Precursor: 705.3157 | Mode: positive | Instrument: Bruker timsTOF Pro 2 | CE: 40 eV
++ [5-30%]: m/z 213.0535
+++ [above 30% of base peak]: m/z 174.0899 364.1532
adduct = [2M+Na]+
neutral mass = 341.1627
formula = C20H23NO4
fragments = 213.0535 C13H9O3+; 174.0899 C9H13NNaO+
smiles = COc1ccccc1C(C)NC(=O)CC(C)(C(=O)O)c1ccccc1
